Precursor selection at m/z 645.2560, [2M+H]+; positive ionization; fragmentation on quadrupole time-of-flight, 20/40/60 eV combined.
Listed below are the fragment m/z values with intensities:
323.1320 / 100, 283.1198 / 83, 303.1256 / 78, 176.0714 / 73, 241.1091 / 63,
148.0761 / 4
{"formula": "C15H16F2N4O2", "precursor_ion": "C30H33F4N8O4+", "fragments": "323.1320 C15H17F2N4O2+; 303.1256 C15H16FN4O2+; 148.0761 C9H10NO+", "smiles": "CC(=O)Nc1cc(C(=O)Nc2cnn(C)c2C(F)F)ccc1C"}
